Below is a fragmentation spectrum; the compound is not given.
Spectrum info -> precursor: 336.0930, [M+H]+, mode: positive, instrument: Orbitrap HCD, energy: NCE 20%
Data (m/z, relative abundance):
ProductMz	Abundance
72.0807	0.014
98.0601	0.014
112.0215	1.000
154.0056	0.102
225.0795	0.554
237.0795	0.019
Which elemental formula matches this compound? C16H18ClN3OS
Structure, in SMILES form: N(Cc1cnc(C)s1)c1ccc(Cl)cc1C(=O)N1CCCC1
